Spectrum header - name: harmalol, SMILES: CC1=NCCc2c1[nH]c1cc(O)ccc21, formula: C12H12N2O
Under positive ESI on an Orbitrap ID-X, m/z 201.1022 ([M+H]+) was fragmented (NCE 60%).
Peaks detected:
peakList = [(42.034, 25, "C2H4N+"), (68.049, 35, "C4H6N+"), (105.070, 5), (115.054, 14), (117.057, 10, "C8H7N+"), (129.070, 5), (131.049, 5, "C9H7O+"), (132.080, 14, "C9H10N+"), (158.060, 10, "C10H8NO+"), (159.068, 13, "C10H9NO+"), (160.075, 100, "C10H10NO+"), (183.068, 10, "C12H9NO+"), (184.076, 13, "C12H10NO+"), (185.071, 15, "C11H9N2O+"), (186.079, 15, "C11H10N2O+"), (201.102, 13, "C12H13N2O+")]
